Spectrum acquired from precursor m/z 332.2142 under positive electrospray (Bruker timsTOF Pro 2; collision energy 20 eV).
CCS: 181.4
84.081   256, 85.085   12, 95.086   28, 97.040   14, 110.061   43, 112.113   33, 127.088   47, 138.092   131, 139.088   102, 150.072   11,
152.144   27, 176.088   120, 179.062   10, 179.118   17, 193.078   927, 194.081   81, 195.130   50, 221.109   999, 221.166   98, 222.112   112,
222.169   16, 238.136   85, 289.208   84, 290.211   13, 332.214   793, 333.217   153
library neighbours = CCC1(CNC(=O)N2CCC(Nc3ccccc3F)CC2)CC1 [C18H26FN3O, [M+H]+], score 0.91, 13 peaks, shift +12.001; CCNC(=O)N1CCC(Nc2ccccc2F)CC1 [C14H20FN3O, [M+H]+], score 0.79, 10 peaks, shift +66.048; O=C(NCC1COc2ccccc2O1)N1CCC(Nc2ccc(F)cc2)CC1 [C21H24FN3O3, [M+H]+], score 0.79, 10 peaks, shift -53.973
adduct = [M+H]+
candidate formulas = C16H27F2N3O2 (-0.6 ppm), C11H28ClF2N7 (+1.9 ppm), C19H26FN3O (+2.8 ppm), C11H25N9O3 (-3.4 ppm), C22H25N3 (+6.3 ppm); 17 CHNOPSFCl formulas within 10 ppm
formula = C19H26FN3O
fragments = 238.136 C12H17FN3O+; 221.166 C13H21N2O+; 221.109 C12H14FN2O+; 193.078 C10H10FN2O+; 176.088 C11H11FN+; 139.088 C7H11N2O+; 138.092 C8H12NO+; 84.081 C5H10N+
smiles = C(NC(=O)N1CCC(Nc2ccccc2F)CC1)C1(C2CC2)CC1
